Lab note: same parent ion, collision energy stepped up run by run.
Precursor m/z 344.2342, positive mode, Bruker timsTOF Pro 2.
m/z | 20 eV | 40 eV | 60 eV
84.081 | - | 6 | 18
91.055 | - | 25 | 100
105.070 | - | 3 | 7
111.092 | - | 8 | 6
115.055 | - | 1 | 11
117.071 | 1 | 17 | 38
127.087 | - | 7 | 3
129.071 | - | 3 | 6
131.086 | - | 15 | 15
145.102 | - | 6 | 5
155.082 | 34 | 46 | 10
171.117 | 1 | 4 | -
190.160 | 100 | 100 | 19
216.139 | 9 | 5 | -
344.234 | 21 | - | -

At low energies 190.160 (C13H20N+) dominates the spectrum; 91.055 (C7H7+) does so at high energies.
- which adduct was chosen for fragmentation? [M+H]+
- Annotate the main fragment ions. 190.160 C13H20N+; 155.082 C7H11N2O2+; 131.086 C10H11+; 117.071 C9H9+; 115.055 C9H7+; 91.055 C7H7+; 84.081 C5H10N+
- Empirical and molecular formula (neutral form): C20H29N3O2
- Which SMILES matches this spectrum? O=C1NCCCCC1NC(=O)N1CCC(CCc2ccccc2)CC1
